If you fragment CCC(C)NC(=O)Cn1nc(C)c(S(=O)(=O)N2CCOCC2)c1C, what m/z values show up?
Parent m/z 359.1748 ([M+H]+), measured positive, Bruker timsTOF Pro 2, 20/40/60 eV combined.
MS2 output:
(136.087 9.1) [C7H10N3+]  (155.028 26.5) [C6H7N2OS+]  (170.039 8.3) [C6H8N3OS+]  (171.023 10.0)  (198.033 10.9) [C7H8N3O2S+]  (216.045 15.5)  (272.106 54.4) [C11H18N3O3S+]  (359.175 100.0) [C15H27N4O4S+]
